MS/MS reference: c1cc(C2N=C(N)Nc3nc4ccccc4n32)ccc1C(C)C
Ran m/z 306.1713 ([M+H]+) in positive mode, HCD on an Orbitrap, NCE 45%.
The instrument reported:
(306.172, 0.03) [C18H20N5+]
(289.146, 0.35) [C18H17N4+]
(274.123, 0.13) [C17H14N4+]
(273.116, 0.03)
(247.098, 0.04) [C15H11N4+]
(159.067, 0.85) [C8H7N4+]
(148.112, 1.00)
(134.071, 0.09) [C7H8N3+]
(133.088, 0.04)
(106.065, 0.05)
